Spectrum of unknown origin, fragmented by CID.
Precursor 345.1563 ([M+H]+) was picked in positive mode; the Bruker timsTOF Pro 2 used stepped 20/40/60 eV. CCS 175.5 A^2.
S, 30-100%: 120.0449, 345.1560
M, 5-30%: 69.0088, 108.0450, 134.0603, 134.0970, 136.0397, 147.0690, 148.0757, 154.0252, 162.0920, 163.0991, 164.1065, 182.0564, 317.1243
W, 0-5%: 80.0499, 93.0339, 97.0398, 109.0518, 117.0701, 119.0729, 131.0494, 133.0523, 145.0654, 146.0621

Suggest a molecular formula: C17H20N4O4
Output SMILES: CCn1nc(C)c([N+](=O)[O-])c1C(=O)N1CC(C)(C)Oc2ccccc21
